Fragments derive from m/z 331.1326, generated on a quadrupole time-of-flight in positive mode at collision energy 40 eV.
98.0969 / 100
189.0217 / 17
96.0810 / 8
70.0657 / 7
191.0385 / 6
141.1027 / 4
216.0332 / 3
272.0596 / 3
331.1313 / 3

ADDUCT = [M+H]+
FORMULA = C17H19ClN4O
SMILES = CN1CCC(NC(=O)c2ccnc(-c3ccc(Cl)cc3)n2)CC1
NAME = 2-(4-chlorophenyl)-N-(1-methylpiperidin-4-yl)pyrimidine-4-carboxamide
